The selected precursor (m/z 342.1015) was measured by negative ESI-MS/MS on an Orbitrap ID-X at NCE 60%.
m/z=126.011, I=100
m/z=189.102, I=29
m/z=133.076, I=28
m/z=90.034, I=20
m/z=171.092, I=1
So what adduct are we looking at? [M-H]-
Q: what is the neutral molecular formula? C18H18ClN3O2
Compound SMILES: O=C(Nc1cccc(N2CCCCC2=O)c1)Nc1ccccc1Cl
